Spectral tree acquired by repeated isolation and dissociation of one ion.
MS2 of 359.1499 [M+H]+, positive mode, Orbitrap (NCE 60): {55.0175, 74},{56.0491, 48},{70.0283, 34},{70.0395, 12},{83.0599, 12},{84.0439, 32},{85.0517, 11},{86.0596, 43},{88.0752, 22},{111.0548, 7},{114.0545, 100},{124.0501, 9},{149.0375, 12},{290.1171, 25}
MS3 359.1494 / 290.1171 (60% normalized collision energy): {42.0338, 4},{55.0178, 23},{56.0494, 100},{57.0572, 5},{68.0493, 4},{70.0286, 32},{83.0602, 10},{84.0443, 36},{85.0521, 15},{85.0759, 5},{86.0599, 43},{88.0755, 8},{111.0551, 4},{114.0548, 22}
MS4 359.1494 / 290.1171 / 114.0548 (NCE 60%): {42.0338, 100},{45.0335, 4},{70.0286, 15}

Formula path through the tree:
C13H23N6O4S+, minus C2H3N3 gives C11H20N3O4S+
- What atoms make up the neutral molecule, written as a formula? C13H22N6O4S
- SMILES: O=C(CCn1cncn1)N1CCN(S(=O)(=O)N2CCOCC2)CC1
